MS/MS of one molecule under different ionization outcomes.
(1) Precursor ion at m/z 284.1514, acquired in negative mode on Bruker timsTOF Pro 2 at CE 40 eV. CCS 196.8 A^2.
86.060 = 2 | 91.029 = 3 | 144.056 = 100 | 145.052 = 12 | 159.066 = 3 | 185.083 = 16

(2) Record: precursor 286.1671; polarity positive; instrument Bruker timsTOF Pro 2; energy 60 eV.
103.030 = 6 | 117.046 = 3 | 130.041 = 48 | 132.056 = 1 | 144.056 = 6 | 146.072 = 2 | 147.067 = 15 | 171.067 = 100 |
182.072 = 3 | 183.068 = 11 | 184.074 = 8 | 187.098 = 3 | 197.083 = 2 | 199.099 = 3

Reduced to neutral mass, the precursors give 285.1587 from 284.1514 as [M-H]-; 285.1598 from 286.1671 as [M+H]+.
FORMULA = C15H19N5O
FRAGMENTS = from the [M-H]- precursor, 185.083 C10H9N4-; 159.066 C8H7N4-; 145.052 C7H5N4-; 144.056 C8H6N3-
SMILES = CC(C)C(=O)N1CCC(Nc2ccc3nccnc3n2)C1
